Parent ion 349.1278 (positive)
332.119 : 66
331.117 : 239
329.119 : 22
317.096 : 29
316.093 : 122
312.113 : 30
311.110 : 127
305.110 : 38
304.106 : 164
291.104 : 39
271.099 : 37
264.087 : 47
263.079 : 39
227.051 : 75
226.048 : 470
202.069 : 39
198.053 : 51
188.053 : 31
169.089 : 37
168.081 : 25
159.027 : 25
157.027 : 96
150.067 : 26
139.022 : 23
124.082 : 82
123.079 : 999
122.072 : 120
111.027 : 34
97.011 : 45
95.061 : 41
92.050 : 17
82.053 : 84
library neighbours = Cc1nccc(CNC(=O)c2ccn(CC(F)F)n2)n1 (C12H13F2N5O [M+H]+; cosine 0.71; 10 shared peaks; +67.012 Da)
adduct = [M+H]+
candidate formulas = C17H15F3N4O (+2.1 ppm), C9H22F2N6O2S2 (-2.4 ppm), C11H17FN6O6 (+3.3 ppm), C12H16N10OS (-6.9 ppm), C14H24N2O4S2 (+8.0 ppm); 88 CHNOPSFCl formulas within 10 ppm
formula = C17H15F3N4O
precursor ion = C17H16F3N4O+
fragments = 331.117 C17H14F3N4+, 311.110 C17H13F2N4+, 226.048 C11H7F3NO+
smiles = C(=O)(NCc1ccnc(C)n1)c1cc2cc(C(F)(F)F)ccc2n1C
name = 1-methyl-N-[(2-methylpyrimidin-4-yl)methyl]-5-(trifluoromethyl)-1H-indole-2-carboxamide
instrument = Bruker timsTOF Pro 2
collision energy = 40 eV
ccs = 184.8
